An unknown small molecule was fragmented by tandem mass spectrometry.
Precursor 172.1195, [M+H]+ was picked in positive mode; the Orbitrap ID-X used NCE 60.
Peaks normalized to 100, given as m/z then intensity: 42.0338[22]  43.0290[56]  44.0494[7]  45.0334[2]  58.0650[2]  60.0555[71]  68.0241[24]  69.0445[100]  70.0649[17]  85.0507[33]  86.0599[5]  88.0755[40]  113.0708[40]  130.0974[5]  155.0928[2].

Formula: C6H13N5O
Smiles: N=C(N=C(N)N)N1CCOCC1
